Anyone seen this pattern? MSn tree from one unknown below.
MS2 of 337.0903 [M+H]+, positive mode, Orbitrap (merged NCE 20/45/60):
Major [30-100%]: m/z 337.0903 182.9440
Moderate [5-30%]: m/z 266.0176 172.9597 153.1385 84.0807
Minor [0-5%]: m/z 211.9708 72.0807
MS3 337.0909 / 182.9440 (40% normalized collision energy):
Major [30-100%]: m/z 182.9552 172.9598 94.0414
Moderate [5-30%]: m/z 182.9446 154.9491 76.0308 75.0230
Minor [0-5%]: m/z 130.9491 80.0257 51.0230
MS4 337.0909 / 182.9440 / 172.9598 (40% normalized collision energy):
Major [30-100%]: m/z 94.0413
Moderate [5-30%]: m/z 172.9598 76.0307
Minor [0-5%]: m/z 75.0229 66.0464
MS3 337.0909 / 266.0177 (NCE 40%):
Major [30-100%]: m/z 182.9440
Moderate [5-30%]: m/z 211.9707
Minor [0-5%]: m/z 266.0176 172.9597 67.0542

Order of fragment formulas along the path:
C16H22BrN2O+, minus C9H18N2 gives C7H4BrO+
C16H22BrN2O+, minus C4H9N gives C12H13BrNO+
Which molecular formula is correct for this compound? C16H21BrN2O
Proposed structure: O=C(c1cccc(Br)c1)N1CCC(N2CCCC2)CC1
